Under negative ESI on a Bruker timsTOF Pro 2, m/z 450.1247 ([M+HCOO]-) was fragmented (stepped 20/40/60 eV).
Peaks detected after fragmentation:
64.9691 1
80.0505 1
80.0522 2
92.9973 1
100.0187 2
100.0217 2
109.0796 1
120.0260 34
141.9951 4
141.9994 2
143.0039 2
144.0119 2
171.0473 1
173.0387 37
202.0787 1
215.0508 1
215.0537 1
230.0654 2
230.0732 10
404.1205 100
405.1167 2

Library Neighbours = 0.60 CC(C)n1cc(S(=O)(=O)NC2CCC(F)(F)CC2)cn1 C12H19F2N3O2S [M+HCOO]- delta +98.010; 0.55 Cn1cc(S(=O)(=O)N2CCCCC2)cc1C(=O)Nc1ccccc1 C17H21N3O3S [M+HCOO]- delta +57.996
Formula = C18H20FN5O3S
Fragments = 404.1205 C18H19FN5O3S-; 230.0732 C12H9FN3O-; 173.0387 C6H9N2O2S-; 120.0260 C7H3FN-
Neutral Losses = CH2O2 (formic acid from the adduct) to 404.1205
Smiles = c1ccc(F)cc1C(NC(=O)c1cc(S(=O)(=O)NC)cn1C)c1nccn1C
